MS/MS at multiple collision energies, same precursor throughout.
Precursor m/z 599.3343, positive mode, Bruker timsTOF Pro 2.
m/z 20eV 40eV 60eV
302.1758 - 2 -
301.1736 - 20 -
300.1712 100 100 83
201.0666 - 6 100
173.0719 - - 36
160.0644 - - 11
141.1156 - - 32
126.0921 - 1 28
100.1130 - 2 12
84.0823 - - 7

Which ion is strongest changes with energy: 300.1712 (C17H22N3O2+) at the low end, 201.0666 (C11H9N2O2+) at the high end.
{"adduct": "[2M+H]+", "formula": "C17H21N3O2", "smiles": "C(Oc1ccc(-n2cccn2)cc1)C(=O)N1CCC(C)CC1"}
